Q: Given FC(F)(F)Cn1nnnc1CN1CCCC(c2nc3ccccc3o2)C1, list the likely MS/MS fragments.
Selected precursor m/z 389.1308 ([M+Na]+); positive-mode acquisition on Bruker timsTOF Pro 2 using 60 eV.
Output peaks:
93.033/4
94.066/6
96.080/11
117.073/6
129.071/7
132.045/15
133.046/8
133.052/16
144.082/10
146.060/100
158.058/11
170.059/4
170.067/8
172.077/71
183.091/5
186.093/2
188.088/4
215.120/10
CCS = 253.3
